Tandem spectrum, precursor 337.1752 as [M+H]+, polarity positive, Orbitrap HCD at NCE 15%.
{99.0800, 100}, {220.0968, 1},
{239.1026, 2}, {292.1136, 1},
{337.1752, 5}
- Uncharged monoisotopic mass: 336.1685
- What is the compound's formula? C17H24N2O5
- Which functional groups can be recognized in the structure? ester, amide, methoxy, pyridine
- What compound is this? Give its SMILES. COC(=O)CCCNC(=O)c1ccc(OCC2CCOCC2)nc1
